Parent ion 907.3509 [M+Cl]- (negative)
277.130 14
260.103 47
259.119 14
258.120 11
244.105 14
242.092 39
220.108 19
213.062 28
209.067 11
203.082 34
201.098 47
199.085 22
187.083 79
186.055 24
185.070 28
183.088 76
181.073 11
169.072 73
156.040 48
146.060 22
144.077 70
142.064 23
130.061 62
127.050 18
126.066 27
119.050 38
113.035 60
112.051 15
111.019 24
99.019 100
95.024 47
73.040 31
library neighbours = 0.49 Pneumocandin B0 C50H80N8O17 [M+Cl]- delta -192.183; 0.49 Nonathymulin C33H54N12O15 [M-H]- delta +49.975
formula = C42H52N10O11
name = Leucokinin VIII
smiles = C(=O)(NCC(N)=O)C(Cc1c[nH]c2ccccc12)NC(=O)C(CO)NC(=O)C(Cc1ccc(O)cc1)NC(=O)C(Cc1ccccc1)NC(=O)C(CO)NC(=O)C(C)NC(=O)CN
instrument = Orbitrap ID-X
collision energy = NCE 60%
